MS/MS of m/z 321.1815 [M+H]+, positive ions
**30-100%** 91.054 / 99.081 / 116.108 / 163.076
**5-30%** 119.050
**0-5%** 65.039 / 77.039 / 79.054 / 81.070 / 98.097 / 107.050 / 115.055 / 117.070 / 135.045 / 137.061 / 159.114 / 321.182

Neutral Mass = 320.1736
Formula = C17H24N2O4
Fragments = 163.076 C10H11O2+, 119.050 C8H7O+, 116.108 C6H14NO+, 99.081 C6H11O+, 91.054 C7H7+
Smiles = CC(NC(=O)NC(C)C1CCCO1)c1ccc2c(c1)OCCO2
Instrument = Bruker timsTOF Pro 2
Collision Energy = 20/40/60 eV combined
Ccs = 173.6
